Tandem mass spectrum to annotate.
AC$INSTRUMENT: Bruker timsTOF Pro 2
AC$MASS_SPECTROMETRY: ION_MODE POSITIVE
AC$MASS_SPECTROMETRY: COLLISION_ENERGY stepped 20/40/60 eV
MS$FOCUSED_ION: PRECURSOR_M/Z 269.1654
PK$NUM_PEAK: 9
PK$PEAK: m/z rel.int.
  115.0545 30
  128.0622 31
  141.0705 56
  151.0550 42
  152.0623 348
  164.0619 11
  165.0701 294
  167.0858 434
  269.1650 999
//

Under [M+H]+, neutral M equals 269.1654 - 1.0073 = 268.1581 Da.
13 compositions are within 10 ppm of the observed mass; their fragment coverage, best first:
C17H20N2O +2.1 ppm, 96%
C10H17FN8 +7.8 ppm, 92%
C7H18F2N8O +3.6 ppm, 62%
C7H21FN8S -4.7 ppm, 2%
C9H24N4O3S +4.5 ppm, 1%
Looks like C17H20N2O is the answer: fragments fit, +2.1 ppm, RDBE 9.
Candidate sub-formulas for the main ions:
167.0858 C13H11+, loss of C4H10N2O
165.0701 C13H9+, loss of C4H12N2O
152.0623 C12H8+, loss of C5H13N2O
151.0550 C12H7+, loss of C5H14N2O
141.0705 C11H9+, loss of C6H12N2O
What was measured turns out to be c1ccc2c(C3CC3NC(=O)CN(C)C)cccc2c1, i.e. C17H20N2O.
